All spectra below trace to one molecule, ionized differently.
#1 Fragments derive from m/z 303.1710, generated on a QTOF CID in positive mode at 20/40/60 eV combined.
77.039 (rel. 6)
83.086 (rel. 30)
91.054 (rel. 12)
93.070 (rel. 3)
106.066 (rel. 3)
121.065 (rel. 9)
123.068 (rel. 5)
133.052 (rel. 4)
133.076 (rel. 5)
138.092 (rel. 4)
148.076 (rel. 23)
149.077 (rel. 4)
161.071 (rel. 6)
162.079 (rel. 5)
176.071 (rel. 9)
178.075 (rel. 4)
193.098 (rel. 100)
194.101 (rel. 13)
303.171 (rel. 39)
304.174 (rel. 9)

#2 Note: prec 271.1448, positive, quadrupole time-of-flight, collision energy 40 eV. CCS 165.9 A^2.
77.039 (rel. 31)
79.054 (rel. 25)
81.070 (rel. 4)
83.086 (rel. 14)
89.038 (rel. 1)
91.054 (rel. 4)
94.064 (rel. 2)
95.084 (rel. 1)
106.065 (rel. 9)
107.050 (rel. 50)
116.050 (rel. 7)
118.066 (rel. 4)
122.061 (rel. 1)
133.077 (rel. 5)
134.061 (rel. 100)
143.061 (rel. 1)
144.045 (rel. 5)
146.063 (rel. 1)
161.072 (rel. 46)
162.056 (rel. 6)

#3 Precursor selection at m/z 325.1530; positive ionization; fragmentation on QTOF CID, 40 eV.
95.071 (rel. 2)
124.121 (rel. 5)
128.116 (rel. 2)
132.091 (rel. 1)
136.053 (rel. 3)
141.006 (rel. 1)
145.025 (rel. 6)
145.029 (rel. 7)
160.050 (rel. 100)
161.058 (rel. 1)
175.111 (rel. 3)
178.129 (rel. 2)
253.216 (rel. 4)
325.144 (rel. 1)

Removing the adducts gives 302.1637 from 303.1710 as [M+H]+, 302.1637 from 271.1448 as [M+H-CH3OH]+, 302.1638 from 325.1530 as [M+Na]+.
Formula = C17H22N2O3
Fragments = from the [M+H]+ precursor, 193.098 C10H13N2O2+, 148.076 C9H10NO+, 121.065 C8H9O+, 91.054 C7H7+, 83.086 C6H11+
Smiles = COc1cc(C)ccc1OCc1noc(C2CCCCC2)n1
Name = 5-cyclohexyl-3-[(2-methoxy-4-methylphenoxy)methyl]-1,2,4-oxadiazole
